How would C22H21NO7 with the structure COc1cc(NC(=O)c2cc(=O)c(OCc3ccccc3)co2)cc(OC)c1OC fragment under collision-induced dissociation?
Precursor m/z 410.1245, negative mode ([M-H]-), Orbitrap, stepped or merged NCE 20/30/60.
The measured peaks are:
over 30%: 82.005 [C4H2O2-] 110.000 [C5H2O3-] 201.055 [C12H9O3-] 410.124 [C22H20NO7-]. 5 to 30%: 145.065 173.060 [C11H9O2-] 218.009 246.003 261.027 289.022 319.069 [C15H13NO7-] 380.077 [C20H14NO7-] 395.101 [C21H17NO7-]. up to 5%: 83.013 [C4H3O2-] 245.045 291.074 [C14H13NO6-].
